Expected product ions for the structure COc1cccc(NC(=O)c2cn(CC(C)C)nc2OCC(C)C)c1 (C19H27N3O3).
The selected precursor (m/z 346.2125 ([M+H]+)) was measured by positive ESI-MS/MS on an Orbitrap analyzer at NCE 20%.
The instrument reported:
141.102 ... 4 "C7H13N2O+"
167.081 ... 72 "C8H11N2O2+"
185.092 ... 23
223.144 ... 19 "C12H19N2O2+"
241.154 ... 6
272.139 ... 2 "C15H18N3O2+"
290.149 ... 100 "C15H20N3O3+"
346.211 ... 94 "C19H28N3O3+"
